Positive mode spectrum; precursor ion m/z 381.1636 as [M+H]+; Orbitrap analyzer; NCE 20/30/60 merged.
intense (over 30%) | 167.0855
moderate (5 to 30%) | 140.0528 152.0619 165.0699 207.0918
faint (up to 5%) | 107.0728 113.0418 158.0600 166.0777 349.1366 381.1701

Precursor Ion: C22H25N2O2S+
Formula: C22H24N2O2S
Rdbe: 12
Groups: methoxy, urea, benzene ring, thiophene
Smiles: COC(CNC(=O)NC(c1ccccc1)c1ccccc1)c1ccc(C)s1
